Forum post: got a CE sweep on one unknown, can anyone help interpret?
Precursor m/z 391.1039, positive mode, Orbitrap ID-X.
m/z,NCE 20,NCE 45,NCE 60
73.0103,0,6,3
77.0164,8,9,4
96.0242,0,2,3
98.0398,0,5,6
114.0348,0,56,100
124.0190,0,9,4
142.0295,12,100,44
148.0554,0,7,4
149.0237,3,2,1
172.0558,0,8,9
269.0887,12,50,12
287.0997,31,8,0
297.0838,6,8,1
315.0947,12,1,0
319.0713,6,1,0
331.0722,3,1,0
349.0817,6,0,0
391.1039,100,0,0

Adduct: [M+H]+
Formula: C18H16F2N4O2S
Smiles: NC1=NC2(c3cc(NC(=O)c4ccc(F)cn4)ccc3F)COCC2CS1
